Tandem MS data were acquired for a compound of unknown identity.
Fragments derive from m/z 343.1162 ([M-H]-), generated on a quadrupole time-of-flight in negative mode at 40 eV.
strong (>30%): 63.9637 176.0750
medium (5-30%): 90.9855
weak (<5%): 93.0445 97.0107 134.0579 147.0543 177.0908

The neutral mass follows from [M-H]- as 343.1162 + 1.0073 = 344.1235 Da.
My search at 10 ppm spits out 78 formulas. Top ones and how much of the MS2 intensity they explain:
C12H25FN2O4S2 -1.5 ppm, 99%
C15H24N2O3S2 +1.9 ppm, 99%
C11H23F2N4O2PS -3.7 ppm, 100%
Rather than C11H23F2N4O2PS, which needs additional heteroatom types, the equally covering C15H24N2O3S2 is selected (+1.9 ppm, RDBE 5).
Working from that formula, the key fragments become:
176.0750 C7H14NO2S-, loss of C8H9NOS
90.9855 C2H3O2S-, loss of C13H20N2OS
63.9637 O2S-, loss of C15H23N2OS
Suggested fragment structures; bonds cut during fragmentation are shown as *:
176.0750 *N1CCC(C)(C)S(=O)(=O)CC1
90.9855 *CCS(*)(=O)=O
Spectrum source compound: CC(Cc1cccs1)NC(=O)N1CCC(C)(C)S(=O)(=O)CC1, C15H24N2O3S2.
Other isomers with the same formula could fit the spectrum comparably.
